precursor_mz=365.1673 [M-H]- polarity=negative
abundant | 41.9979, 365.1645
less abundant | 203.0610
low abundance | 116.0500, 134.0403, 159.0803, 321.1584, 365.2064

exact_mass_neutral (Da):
366.1744
Formula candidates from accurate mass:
C22H23FN2O2 (+0.6 ppm), C15H23FN8S (-1.3 ppm), C10H26N10OS2 (+3.6 ppm), C20H28FO3P (-3.9 ppm), C12H24F2N8OS (-4.4 ppm); 32 CHNOPSFCl formulas within 5 ppm
Chemical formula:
C22H23FN2O2
Major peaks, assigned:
41.9979 CNO-
Class-specific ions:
41.9979 = cyanate
Key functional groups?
amide; benzene ring; indole; aryl fluoride
Propose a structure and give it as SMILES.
O=C(NCCc1c[nH]c2ccc(F)cc12)C1(c2ccccc2)CCOCC1
Instrument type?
Orbitrap ID-X, MSn scans merged into one pseudo-MS2
Collision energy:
stepped or merged NCE 20/40/45/60
